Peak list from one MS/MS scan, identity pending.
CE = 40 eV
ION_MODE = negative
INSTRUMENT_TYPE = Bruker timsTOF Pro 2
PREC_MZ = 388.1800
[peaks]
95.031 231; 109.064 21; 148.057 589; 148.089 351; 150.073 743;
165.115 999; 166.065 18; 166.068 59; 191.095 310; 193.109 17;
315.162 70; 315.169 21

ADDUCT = [M+HCOO]-
FORMULA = C18H22FN5O
SMILES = N(C(=O)NC1CCc2nc(CC)nn2C1)C1CC1c1cccc(F)c1
